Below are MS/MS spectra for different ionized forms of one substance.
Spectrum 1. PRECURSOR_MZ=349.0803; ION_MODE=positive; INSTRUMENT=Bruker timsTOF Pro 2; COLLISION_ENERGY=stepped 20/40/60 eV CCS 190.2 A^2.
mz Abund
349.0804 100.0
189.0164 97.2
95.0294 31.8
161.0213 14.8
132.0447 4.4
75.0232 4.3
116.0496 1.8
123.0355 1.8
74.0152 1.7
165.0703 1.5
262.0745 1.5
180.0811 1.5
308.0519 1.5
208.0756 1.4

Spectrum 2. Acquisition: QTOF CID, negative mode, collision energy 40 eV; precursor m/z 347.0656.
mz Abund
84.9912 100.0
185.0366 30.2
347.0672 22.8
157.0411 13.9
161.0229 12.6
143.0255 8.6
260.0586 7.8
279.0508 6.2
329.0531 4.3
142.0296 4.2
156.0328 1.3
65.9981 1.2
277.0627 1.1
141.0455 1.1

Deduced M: 348.0730 from 349.0803 as [M+H]+, 348.0729 from 347.0656 as [M-H]-.
Top-ranked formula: C17H11F3N2O3. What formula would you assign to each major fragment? from the [M+H]+ precursor, 189.0164 C8H4F3O2+, 161.0213 C7H4F3O+, 75.0232 C6H3+. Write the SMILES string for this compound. O=C(Nc1cccc(-c2cnco2)c1)c1ccc(OC(F)(F)F)cc1.
